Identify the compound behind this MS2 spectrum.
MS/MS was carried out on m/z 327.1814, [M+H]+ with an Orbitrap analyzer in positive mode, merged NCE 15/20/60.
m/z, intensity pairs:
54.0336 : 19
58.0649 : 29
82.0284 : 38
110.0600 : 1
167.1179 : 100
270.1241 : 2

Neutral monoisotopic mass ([M+H]+): 327.1814 - 1.0073 = 326.1741 Da
5 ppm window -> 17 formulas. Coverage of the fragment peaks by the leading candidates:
C18H22N4O2 -0.5 ppm, 100%
C9H24FN8O2P -0.8 ppm, 100%
C13H22F4N4O +3.5 ppm, 99%
C15H23FN4O3 -4.0 ppm, 99%
Coverage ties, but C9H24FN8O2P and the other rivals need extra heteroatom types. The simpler C18H22N4O2 is right (-0.5 ppm; RDBE 10).
Fragments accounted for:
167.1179 C9H15N2O+, loss of C9H8N2O
82.0284 C4H4NO+, loss of C14H19N3O
58.0649 C3H8N+, loss of C15H15N3O2
54.0336 C3H4N+, loss of C15H19N3O2
Parts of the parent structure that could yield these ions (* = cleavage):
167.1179 *C(C)N(C)Cc1conc1CC
58.0649 *C(C)N(*)C
54.0336 *C(C)N(*)C
Final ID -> CCc1nocc1CN(C)C(C)c1nnc(-c2cccc(C)c2)o1 | C18H22N4O2
